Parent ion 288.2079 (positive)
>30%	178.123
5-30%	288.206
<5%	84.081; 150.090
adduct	[M+H-CH3OH]+
neutral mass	319.2260
formula	C18H29N3O2
smiles	C1CCC(Cn2ccnc2C(C)C)N1C(=O)CC1(OC)CCC1
instrument	Bruker timsTOF Pro 2
collision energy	20 eV
ccs	169.6
